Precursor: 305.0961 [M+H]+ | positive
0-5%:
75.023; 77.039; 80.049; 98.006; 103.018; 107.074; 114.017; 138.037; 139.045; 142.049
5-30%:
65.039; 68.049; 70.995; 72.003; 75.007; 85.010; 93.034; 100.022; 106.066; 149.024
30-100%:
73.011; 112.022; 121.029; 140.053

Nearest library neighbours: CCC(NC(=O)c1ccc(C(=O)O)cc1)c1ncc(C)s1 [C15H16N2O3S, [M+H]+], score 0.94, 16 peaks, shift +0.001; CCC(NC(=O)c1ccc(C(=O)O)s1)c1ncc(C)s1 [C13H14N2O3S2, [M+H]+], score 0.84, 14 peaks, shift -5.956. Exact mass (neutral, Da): 304.0882. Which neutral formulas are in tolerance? C15H16N2O3S (+2.2 ppm), C18H12F4 (+4.3 ppm), C13H13FN6S (-6.0 ppm), C15H13FN2O4 (+9.5 ppm); 59 CHNOPSFCl formulas within 10 ppm. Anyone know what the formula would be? C15H16N2O3S. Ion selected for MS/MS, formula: C15H17N2O3S+. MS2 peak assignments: 140.053 C7H10NS+; 121.029 C7H5O2+; 112.022 C5H6NS+. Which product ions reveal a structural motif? 77.039 = phenyl. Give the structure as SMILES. CCC(NC(=O)c1cccc(C(=O)O)c1)c1ncc(C)s1. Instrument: Bruker timsTOF Pro 2. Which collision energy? 60 eV. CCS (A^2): 173.1.
